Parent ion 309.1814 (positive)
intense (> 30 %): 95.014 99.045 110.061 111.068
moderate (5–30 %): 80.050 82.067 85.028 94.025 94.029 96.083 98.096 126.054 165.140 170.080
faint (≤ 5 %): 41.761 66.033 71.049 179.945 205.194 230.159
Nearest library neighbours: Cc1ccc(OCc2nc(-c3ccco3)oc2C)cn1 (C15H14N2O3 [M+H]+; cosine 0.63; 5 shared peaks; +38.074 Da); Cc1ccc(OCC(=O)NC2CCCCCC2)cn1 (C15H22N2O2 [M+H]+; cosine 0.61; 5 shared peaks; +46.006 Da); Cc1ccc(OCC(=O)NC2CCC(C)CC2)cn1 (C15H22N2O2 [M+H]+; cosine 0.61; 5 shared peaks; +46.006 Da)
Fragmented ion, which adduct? [M+H]+
Enter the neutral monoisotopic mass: 308.1736
MolecularFormula: C16H24N2O4
Compound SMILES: COC(=O)C1CC1C(=O)N1CCN(C(=O)C2CC2)CC1(C)C
Instrument: Bruker timsTOF Pro 2
Which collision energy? 60 eV
CCS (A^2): 254.4
